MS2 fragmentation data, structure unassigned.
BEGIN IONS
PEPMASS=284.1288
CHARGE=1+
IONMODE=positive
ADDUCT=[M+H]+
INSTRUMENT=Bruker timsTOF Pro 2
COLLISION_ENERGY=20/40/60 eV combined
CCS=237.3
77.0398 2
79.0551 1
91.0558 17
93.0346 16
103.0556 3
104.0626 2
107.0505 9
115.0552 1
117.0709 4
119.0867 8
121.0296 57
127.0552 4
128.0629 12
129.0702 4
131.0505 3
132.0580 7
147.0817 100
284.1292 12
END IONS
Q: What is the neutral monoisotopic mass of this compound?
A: 283.1208
Q: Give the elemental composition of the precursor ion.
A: C17H18NO3+
Q: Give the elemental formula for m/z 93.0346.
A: C6H5O+
Q: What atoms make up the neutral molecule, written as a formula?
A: C17H17NO3
Q: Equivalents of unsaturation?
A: 10
Q: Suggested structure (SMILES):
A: O=C(NCCc1ccc2c(c1)CCO2)c1cccc(O)c1
